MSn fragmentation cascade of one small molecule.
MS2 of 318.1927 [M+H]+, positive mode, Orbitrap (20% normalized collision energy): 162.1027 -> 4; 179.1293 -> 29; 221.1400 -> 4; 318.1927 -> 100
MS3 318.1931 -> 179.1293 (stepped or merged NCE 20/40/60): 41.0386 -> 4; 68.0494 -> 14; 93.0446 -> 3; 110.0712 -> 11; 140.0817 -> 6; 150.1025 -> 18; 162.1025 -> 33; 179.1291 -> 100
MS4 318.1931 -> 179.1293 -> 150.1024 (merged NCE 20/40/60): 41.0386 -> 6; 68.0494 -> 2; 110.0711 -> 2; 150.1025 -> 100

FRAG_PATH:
C16H24N5O2+ -(C7H9NO2)-> C9H15N4+ -(CH3N)-> C8H12N3+
formula: C16H23N5O2
smiles: C1CCC(=O)NC1CC(=O)NCc1nnc(C2CC2)n1C1CC1
